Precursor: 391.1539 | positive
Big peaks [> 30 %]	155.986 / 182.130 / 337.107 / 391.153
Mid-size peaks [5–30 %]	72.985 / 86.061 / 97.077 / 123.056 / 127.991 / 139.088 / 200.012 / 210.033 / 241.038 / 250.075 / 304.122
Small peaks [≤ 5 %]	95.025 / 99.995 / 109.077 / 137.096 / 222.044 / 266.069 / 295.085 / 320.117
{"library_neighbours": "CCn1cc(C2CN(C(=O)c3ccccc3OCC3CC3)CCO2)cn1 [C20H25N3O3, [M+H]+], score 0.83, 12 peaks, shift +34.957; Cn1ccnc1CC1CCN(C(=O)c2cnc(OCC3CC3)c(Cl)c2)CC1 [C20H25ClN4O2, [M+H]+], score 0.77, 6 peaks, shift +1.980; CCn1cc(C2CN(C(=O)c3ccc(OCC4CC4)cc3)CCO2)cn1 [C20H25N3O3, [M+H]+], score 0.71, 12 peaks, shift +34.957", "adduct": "[M+H]+", "formula": "C19H23ClN4O3", "precursor_ion": "C19H24ClN4O3+", "fragments": "337.107 C15H18ClN4O3+; 182.130 C9H16N3O+; 155.986 C6H3ClNO2+", "smiles": "CCn1cc(C2CN(C(=O)c3cnc(OCC4CC4)c(Cl)c3)CCO2)cn1", "instrument": "Bruker timsTOF Pro 2", "collision_energy": "stepped 20/40/60 eV", "ccs": "204.5"}
